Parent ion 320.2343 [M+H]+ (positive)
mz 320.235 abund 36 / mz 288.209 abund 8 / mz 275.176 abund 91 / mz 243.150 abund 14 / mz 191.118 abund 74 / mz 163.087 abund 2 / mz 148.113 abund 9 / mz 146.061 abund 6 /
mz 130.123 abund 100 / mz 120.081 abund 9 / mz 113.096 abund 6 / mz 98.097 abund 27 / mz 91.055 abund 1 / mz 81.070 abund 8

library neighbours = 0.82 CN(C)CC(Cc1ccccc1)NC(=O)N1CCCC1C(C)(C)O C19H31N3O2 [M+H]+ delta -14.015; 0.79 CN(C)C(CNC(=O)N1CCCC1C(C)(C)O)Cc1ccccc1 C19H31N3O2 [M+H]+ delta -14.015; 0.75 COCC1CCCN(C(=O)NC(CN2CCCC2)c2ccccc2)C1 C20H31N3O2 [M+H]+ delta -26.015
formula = C18H29N3O2
fragments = 288.209 C17H26N3O+, 275.176 C16H23N2O2+, 243.150 C15H19N2O+, 191.118 C11H15N2O+, 148.113 C10H14N+, 130.123 C7H16NO+, 120.081 C8H10N+, 98.097 C6H12N+
groups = methoxy, tertiary amine, urea, benzene ring
smiles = COC1CCCCC1NC(=O)NCc1ccc(CN(C)C)cc1
instrument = Bruker timsTOF Pro 2
collision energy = 20 eV
